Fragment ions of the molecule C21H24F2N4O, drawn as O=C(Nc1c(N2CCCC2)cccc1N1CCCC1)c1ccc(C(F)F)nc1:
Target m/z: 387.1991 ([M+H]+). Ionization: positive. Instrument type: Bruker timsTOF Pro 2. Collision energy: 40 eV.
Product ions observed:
strong (>30%): 369.1900 367.1746 327.1421 230.1658 199.1118
medium (5-30%): 387.2009 314.1354 300.1306 298.1151 226.1348 213.1398 188.1199
